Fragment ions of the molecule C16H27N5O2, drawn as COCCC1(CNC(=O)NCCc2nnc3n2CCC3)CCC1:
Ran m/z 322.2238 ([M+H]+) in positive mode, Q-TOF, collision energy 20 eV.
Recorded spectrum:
over 30%: 179.0936 [C8H11N4O+]
5 to 30%: 322.2238 [C16H28N5O2+], 153.1143 [C7H13N4+], 144.1390 [C8H18NO+]
CCS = 182.9
